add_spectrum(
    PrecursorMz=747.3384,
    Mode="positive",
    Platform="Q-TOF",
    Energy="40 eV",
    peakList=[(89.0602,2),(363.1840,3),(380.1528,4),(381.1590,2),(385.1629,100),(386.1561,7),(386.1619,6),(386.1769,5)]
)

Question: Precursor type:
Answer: [2M+Na]+
Question: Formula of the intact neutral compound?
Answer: C21H22N4O2
Question: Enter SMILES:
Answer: O=C(NCC1CCCO1)c1cn(Cc2ccccc2)nc1-c1cccnc1
